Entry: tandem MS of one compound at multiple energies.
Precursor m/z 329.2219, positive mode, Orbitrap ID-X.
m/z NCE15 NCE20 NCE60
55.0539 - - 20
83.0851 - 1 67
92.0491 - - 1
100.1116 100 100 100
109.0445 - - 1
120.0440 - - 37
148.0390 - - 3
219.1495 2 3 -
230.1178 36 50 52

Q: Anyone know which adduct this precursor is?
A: [M+H]+
Q: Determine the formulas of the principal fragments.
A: 230.1178 C14H16NO2+; 120.0440 C7H6NO+; 100.1116 C6H14N+; 83.0851 C6H11+; 55.0539 C4H7+
Q: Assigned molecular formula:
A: C20H28N2O2
Q: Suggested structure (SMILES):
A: C1CN(C(=O)c2ccccc2NC(=O)C2CCCCC2)CCC1C
Q: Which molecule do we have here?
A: N-{2-[(4-methyl-1-piperidinyl)carbonyl]phenyl}cyclohexanecarboxamide
